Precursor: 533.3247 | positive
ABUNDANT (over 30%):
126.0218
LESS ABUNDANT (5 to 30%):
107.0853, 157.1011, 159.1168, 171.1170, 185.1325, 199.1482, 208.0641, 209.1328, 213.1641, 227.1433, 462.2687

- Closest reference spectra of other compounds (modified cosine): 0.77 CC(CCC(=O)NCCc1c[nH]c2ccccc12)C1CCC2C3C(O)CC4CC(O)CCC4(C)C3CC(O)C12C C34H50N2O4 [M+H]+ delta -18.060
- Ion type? [M+NH4]+
- Monoisotopic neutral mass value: 515.2917
- Molecular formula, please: C26H45NO7S
- Which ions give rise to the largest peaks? 462.2687 C26H40NO4S+; 199.1482 C15H19+; 185.1325 C14H17+; 157.1011 C12H13+; 126.0218 C2H8NO3S+
- In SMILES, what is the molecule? CC(CCC(=O)NCCS(=O)(=O)O)C1CCC2C3C(O)CC4CC(O)CCC4(C)C3CC(O)C12C
- Most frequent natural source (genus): Homo
- Instrument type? Orbitrap ID-X
- Which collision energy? NCE 15/20/60 merged
